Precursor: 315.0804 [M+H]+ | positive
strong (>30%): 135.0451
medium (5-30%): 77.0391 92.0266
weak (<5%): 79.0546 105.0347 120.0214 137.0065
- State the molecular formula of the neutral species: C16H14N2O3S
- Assigned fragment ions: 92.0266 C6H4O+, 79.0546 C6H7+, 77.0391 C6H5+
- Notable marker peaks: 77.0391 = phenyl
- Which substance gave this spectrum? 2-({[5-(2-methoxyphenyl)-1,3,4-oxadiazol-2-yl]methyl}sulfanyl)phenol
- 2D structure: COc1ccccc1-c1nnc(CSc2ccccc2O)o1
- MS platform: Bruker timsTOF Pro 2
- Energy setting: 60 eV
- CCS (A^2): 165.9
